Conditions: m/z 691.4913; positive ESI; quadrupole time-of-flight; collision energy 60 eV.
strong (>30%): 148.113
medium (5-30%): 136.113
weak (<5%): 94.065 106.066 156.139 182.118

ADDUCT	[2M+H]+
FORMULA	C20H31N3O2
GROUPS	aniline nitrogen, urea, benzene ring, morpholine
NAME	N-{[4-(propylamino)phenyl]methyl}-1-oxa-4-azaspiro[5.5]undecane-4-carboxamide
SMILES	CCCNc1ccc(CNC(=O)N2CCOC3(CCCCC3)C2)cc1
